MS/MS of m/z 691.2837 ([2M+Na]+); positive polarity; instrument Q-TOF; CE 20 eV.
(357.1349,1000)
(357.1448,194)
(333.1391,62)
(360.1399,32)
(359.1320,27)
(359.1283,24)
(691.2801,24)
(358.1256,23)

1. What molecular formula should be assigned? C16H22N4O2S
